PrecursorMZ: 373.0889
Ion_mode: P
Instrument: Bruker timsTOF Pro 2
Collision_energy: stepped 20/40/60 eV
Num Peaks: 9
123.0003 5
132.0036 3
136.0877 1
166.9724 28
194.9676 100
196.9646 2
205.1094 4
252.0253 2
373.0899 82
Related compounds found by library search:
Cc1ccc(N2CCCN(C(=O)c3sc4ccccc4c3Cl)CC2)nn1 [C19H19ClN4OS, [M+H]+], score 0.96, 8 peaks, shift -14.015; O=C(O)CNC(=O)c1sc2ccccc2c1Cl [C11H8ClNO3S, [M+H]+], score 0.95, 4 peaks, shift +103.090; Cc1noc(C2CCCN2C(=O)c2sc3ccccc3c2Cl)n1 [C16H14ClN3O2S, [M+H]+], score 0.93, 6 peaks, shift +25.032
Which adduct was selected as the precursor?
[M+H]+
Formulas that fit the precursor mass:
C18H17ClN4OS (+1.2 ppm), C13H19F3N2O3S2 (+7.3 ppm), C14H21N4O2PS2 (-7.3 ppm); 159 CHNOPSFCl formulas within 10 ppm
What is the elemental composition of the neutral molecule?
C18H17ClN4OS
State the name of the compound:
1-(3-chloro-1-benzothiophene-2-carbonyl)-4-(pyridazin-3-yl)-1,4-diazepane
Can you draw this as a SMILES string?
c12ccccc1sc(C(=O)N1CCCN(c3cccnn3)CC1)c2Cl
